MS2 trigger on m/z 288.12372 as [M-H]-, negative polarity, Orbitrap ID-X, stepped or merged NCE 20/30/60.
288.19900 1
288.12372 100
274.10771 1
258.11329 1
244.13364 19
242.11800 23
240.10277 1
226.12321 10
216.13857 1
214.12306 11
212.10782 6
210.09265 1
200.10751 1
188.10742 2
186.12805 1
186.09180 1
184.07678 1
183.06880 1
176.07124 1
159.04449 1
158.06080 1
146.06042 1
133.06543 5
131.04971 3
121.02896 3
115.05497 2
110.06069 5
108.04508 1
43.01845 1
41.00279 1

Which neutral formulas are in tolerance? C16H19NO4 (-1.4 ppm), C11H19F4NO3 (+3.1 ppm), C9H16FN7O3 (+3.9 ppm), C6H21Cl2N9 (+4.5 ppm), C11H22F3NO2S (-4.6 ppm); 13 CHNOPSFCl formulas within 5 ppm
What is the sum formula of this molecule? C16H19NO4
Exercise: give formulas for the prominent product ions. 244.13364 C15H18NO2-, 242.11800 C15H16NO2-, 214.12306 C14H16NO-
In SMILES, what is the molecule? O=C(O)C1CCCCN1C(=O)c1cccc2c1COCC2
